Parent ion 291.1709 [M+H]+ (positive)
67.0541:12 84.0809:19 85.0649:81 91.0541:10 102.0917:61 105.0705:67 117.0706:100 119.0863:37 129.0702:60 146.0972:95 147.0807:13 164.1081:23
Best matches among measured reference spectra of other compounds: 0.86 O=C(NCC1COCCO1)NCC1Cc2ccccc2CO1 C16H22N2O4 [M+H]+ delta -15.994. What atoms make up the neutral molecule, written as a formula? C16H22N2O3. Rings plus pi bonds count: 7. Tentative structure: O=C(NCC1CCCO1)NCC1Cc2ccccc2CO1. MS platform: Bruker timsTOF Pro 2. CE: 40 eV. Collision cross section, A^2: 168.8.
